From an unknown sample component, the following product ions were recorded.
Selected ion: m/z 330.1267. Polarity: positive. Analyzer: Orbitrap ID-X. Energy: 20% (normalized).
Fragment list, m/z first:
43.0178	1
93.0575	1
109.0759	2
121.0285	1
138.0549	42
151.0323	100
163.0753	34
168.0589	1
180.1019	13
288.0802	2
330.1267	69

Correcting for [M+H]+, the parent compound comes out at 330.1267 - 1.0073 = 329.1194 Da.
26 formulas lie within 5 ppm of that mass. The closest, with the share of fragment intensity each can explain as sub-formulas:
C16H21ClFNO3 +0.1 ppm, 97%
C17H19N3O2S -1.1 ppm, 100%
C14H20FN3O3S -4.6 ppm, 99%
Since C17H19N3O2S explains more fragment intensity than any rival, it was chosen (-1.1 ppm, RDBE 10).
Observed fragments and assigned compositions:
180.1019 C10H14NO2+, loss of C7H6N2S
163.0753 C10H11O2+, loss of C7H9N3S
151.0323 C7H7N2S+, loss of C10H13NO2
138.0549 C7H8NO2+, loss of C10H12N2S
Result: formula C17H19N3O2S, SMILES CC(C)Oc1ccccc1C(=O)NC(=S)NCc1cccnc1
